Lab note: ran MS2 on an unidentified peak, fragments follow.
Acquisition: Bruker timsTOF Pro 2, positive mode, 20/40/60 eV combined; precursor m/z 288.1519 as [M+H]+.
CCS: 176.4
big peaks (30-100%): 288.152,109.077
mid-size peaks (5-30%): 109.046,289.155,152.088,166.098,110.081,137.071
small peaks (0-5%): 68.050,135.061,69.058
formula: C16H18FN3O
groups: amide, benzene ring, pyrazole, aryl fluoride
smiles: Cc1n[nH]c(C)c1CC(=O)N1CC(c2ccccc2F)C1
